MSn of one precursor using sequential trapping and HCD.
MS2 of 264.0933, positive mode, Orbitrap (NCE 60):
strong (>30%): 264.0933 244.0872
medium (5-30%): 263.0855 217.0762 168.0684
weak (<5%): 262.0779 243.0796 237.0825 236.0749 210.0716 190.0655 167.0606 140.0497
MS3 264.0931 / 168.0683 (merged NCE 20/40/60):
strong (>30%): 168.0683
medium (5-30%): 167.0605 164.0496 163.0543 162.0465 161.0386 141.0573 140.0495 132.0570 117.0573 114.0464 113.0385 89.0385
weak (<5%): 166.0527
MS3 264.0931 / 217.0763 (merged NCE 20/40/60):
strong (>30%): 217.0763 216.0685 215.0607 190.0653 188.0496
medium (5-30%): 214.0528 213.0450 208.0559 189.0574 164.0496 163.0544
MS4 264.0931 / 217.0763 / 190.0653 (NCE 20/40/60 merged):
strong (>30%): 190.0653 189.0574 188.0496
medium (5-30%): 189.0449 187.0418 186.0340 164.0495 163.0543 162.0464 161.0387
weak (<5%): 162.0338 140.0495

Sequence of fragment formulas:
C16H11FN3+, minus C5H3FN gives C11H8N2+
C16H11FN3+, minus CH2FN gives C15H9N2+, minus CHN gives C14H8N+
adduct	[M+H]+
formula	C16H10FN3
smiles	Fc1ccc(-c2ccc3c(c2)[nH]c2ccncc23)cn1
